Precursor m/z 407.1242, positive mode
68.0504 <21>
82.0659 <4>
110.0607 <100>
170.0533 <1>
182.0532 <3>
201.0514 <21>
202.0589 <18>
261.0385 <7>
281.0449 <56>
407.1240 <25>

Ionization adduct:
[M+H]+
Proposed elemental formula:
C20H20F2N2O3S
Key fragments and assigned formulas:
281.0449 C14H11F2O2S+; 261.0385 C14H10FO2S+; 202.0589 C13H8F2+; 201.0514 C13H7F2+; 68.0504 C4H6N+
What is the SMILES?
Cc1noc(C)c1CNC(c1cccc(S(C)(=O)=O)c1)c1cc(F)ccc1F
MS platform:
Bruker timsTOF Pro 2
Which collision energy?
20/40/60 eV combined
CCS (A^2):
195.0
